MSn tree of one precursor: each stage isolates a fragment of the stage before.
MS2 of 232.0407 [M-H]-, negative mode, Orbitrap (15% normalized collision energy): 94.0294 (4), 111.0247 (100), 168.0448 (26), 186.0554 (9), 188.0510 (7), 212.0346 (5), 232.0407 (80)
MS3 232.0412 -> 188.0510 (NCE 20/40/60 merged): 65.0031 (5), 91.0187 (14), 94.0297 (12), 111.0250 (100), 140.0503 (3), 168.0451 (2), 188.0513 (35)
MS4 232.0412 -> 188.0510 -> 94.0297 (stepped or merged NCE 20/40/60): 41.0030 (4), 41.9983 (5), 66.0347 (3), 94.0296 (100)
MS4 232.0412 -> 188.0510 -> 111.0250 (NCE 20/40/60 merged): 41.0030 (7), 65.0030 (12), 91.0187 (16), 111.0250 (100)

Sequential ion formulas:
C12H7FNO3- -(CO2)-> C11H7FNO- -(C6H3F)-> C5H4NO-
C12H7FNO3- -(CO2)-> C11H7FNO- -(C5H3N)-> C6H4FO-
Which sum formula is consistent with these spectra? C12H8FNO3
Give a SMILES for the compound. O=C(O)c1ccnc(Oc2ccccc2F)c1
